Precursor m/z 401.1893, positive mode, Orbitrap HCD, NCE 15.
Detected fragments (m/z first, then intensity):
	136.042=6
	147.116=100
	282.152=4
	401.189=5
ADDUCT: [M+H]+
FORMULA: C22H28N2O3S
SMILES: CC(C)(C)c1ccc(CN(C(=O)Nc2ccccc2)C2CCS(=O)(=O)C2)cc1
NAME: 1-(4-tert-butylbenzyl)-1-(1,1-dioxidotetrahydrothiophen-3-yl)-3-phenylurea
